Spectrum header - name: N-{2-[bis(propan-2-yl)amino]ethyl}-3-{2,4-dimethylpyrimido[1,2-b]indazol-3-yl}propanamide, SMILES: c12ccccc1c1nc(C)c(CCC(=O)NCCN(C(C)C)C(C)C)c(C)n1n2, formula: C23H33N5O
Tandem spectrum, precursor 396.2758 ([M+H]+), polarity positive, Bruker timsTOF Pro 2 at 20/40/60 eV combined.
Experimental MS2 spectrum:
m_z: [396.277, 210.103, 295.156, 252.114, 354.229, 102.128, 167.074, 312.182, 224.118, 158.072, 181.088, 195.079, 169.077, 86.096]
ab: [100, 96, 55, 34, 9, 4, 4, 3, 3, 3, 3, 3, 2, 2]
ion: ["C23H34N5O+", "C13H12N3+", "C17H19N4O+", "C15H14N3O+", "C20H28N5O+", "C6H16N+", null, "C17H22N5O+", "C14H14N3+", null, null, null, null, "C5H12N+"]
Ion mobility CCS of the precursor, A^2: 190.7
